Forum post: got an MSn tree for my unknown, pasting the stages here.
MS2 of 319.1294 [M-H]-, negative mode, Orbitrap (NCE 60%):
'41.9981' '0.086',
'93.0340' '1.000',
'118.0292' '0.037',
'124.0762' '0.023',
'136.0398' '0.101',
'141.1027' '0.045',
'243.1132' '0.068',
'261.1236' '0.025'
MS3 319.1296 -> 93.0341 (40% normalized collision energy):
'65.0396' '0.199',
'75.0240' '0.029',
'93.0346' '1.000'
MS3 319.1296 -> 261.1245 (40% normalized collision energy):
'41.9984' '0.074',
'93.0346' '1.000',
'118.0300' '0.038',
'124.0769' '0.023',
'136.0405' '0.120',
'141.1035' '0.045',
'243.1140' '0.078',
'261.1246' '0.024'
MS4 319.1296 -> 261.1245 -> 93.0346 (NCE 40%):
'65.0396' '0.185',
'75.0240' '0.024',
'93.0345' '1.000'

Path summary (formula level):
C16H19N2O5- -(C10H14N2O4)-> C6H5O-
C16H19N2O5- -(C2H2O2)-> C14H17N2O3- -(C8H12N2O2)-> C6H5O-
{"formula": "C16H20N2O5", "smiles": "C1(NC(=O)c2ccc(OCC(=O)O)cc2)CCCC(C(N)=O)C1"}
